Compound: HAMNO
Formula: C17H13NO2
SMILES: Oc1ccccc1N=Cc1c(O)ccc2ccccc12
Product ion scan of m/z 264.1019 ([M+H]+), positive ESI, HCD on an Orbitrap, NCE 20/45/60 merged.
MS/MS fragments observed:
- 30-100%: 120.0443	264.1019
- 5-30%: 65.0384	93.0333	108.0443	111.0439	129.0697	157.0648	170.0602	247.0757
- 0-5%: 80.0493	92.0493
